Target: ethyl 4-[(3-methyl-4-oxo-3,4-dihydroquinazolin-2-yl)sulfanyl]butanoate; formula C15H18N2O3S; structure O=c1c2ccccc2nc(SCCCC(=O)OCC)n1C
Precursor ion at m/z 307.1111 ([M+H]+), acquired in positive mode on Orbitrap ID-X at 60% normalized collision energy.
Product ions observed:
big peaks [> 30 %]: m/z 87.044 [C4H7O2+]
mid-size peaks [5–30 %]: m/z 45.033 [C2H5O+] 43.018 [C2H3O+]
